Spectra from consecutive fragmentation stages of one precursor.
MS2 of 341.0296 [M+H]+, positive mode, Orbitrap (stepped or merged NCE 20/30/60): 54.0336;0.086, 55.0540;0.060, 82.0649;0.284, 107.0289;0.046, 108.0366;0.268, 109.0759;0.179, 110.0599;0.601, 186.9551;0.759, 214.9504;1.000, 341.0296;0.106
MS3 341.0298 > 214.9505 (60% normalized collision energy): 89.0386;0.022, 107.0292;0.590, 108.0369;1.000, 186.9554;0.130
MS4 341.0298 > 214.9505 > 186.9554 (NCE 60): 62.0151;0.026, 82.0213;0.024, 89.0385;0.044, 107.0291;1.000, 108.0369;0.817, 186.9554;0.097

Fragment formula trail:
C14H15BrFN2O2+ -(C6H10N2O)-> C8H5BrFO+ -(CO)-> C7H5BrF+
FORMULA	C14H14BrFN2O2
SMILES	CCc1nc(CNC(=O)c2cc(F)cc(Br)c2C)co1
